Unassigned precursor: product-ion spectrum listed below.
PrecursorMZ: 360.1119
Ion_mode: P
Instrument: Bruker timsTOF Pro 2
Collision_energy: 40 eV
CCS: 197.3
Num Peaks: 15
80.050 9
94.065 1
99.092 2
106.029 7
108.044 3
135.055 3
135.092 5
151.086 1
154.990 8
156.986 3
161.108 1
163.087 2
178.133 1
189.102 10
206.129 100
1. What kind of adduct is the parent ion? [M+H]+
2. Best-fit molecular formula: C18H18ClN3O3
3. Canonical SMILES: O=C(NC1CCN(C(=O)c2ccncc2)CC1)c1cc(Cl)ccc1O
4. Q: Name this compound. 5-chloro-2-hydroxy-N-[1-(pyridine-4-carbonyl)piperidin-4-yl]benzamide
